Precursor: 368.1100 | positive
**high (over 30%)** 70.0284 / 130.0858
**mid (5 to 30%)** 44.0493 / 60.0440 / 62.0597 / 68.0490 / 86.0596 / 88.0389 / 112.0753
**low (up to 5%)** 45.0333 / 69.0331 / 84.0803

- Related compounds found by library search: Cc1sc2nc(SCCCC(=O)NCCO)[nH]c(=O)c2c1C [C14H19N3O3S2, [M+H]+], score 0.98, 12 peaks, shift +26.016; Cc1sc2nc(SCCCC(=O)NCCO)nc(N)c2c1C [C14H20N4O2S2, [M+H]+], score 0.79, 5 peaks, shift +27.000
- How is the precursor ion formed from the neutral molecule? [M+H]+
- Elemental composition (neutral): C16H21N3O3S2
- Determine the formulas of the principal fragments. 130.0858 C6H12NO2+; 112.0753 C6H10NO+; 88.0389 C3H6NO2+; 86.0596 C4H8NO+; 70.0284 C3H4NO+; 68.0490 C4H6N+; 60.0440 C2H6NO+; 44.0493 C2H6N+
- SMILES: O=C(CCCSc1nc2sc3c(c2c(=O)[nH]1)CCCC3)NCCO
- MS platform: Orbitrap ID-X
- Which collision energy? 60% (normalized)
